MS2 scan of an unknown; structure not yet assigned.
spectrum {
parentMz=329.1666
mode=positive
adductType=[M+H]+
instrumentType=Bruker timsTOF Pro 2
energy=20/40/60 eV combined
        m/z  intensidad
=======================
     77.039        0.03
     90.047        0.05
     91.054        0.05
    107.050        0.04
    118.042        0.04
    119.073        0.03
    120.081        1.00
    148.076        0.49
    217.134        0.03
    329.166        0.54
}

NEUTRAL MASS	328.1587
PRECURSOR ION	C19H22FN2O2+
FRAGMENTS	120.081 C8H10N+, 91.054 C7H7+, 90.047 C7H6+
DIAGNOSTIC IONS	91.054 = benzyl/tropylium; 77.039 = phenyl
FORMULA	C19H21FN2O2
RDBE	10
GROUPS	amide; tertiary amine; benzene ring; pyrrolidine; aryl fluoride
NAME	4-{[3-(4-fluorophenoxy)pyrrolidin-1-yl]methyl}-N-methylbenzamide
SMILES	C1CC(Oc2ccc(F)cc2)CN1Cc1ccc(C(=O)NC)cc1
